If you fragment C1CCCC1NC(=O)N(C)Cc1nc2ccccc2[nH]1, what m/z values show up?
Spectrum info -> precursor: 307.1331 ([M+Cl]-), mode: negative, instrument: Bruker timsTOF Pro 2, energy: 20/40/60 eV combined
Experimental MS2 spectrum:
dominant, over 30%: [160.088 [C9H10N3-], 271.158 [C15H19N4O-]]
intermediate, 5 to 30%: [117.044 [C7H5N2-], 130.053 [C8H6N2-]]
